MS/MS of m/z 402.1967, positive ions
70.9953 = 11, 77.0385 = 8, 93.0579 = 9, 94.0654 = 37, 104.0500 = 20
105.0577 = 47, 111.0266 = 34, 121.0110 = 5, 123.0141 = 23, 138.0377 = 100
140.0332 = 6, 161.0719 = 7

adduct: [M+H]+
formula: C20H27N5O2S
rdbe: 10
smiles: O=C(c1cnn2c1CC(CNCc1cnc(C3CC3)s1)CC2)N1CCOCC1
instrument: Bruker timsTOF Pro 2
collision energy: 60 eV
ccs: 192.1
